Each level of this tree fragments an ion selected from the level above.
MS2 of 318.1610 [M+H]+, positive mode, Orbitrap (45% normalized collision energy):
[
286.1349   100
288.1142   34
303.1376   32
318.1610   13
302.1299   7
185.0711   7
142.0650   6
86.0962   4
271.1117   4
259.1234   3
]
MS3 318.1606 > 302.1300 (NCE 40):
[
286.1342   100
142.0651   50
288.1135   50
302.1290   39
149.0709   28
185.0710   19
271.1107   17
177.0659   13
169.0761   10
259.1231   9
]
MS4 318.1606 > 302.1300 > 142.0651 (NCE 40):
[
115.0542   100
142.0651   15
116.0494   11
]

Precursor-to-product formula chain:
C20H20N3O+ -(CH4)-> C19H16N3O+
formula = C20H19N3O
class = Pyrroles / Substituted pyrroles
smiles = COc1cc(=C2C=c3ccccc3=N2)[nH]c1=Cc1[nH]c(C)cc1C
name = Obatoclax
